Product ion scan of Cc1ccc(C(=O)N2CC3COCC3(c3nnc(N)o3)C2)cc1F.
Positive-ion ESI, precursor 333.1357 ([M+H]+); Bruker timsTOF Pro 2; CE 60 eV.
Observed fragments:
109.0455 999
137.0419 385
83.0298 206
